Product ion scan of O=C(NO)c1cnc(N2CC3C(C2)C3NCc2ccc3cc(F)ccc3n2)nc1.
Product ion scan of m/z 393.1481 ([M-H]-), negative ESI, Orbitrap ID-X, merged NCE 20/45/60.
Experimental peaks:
Dominant (> 30 %)	393.1462 57.9930
Minor (≤ 5 %)	205.0725 121.0515 41.9981
